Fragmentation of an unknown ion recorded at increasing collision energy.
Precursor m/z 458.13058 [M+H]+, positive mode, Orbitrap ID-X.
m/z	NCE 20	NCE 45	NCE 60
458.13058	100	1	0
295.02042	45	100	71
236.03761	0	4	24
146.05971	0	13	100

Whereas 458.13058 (C21H24N5O3S2+) is the most intense fragment under gentle conditions, 146.05971 (C9H8NO+) prevails under harsh ones.
{"fragments": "295.02042 C12H11N2O3S2+; 146.05971 C9H8NO+", "formula": "C21H23N5O3S2", "smiles": "O=C(c1ccc(NC2=NC3CS(=O)(=O)CC3S2)cc1)N1CCN(c2ccccn2)CC1"}
